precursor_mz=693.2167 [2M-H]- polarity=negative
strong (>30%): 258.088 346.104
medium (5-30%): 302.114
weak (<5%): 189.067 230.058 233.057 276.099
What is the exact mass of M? 347.1117. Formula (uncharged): C16H17N3O6. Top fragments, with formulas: 346.104 C16H16N3O6-; 302.114 C15H16N3O4-; 258.088 C13H12N3O3-. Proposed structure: CCn1c(=O)[nH]c2cc(C(=O)N3CCOC(C(=O)O)C3)ccc2c1=O. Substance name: 4-(3-ethyl-2,4-dioxo-1,2,3,4-tetrahydroquinazoline-7-carbonyl)morpholine-2-carboxylic acid. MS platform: Bruker timsTOF Pro 2. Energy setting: 60 eV. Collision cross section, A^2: 238.2.
